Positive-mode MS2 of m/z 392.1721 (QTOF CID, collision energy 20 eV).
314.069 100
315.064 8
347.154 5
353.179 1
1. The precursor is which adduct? [M+H]+
2. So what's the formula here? C21H21N5O3
3. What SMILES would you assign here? COc1ccc(-n2nnc(C(=O)N3Cc4ccccc4CC3C(N)=O)c2C)cc1
